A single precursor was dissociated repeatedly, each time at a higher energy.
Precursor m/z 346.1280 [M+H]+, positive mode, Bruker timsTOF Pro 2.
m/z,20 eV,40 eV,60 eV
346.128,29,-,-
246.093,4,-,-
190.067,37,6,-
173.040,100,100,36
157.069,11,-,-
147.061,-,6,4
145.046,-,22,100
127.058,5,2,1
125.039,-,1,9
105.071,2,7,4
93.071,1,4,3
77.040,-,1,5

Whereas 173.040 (C11H6FO+) is the most intense fragment under gentle conditions, 145.046 (C10H6F+) prevails under harsh ones.
Fragments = 190.067 C11H9FNO+, 173.040 C11H6FO+, 145.046 C10H6F+
Formula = C19H20FNO2S
Smiles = N(C(=O)c1ccc(F)c2ccccc12)C1CCOC2(CCSC2)C1
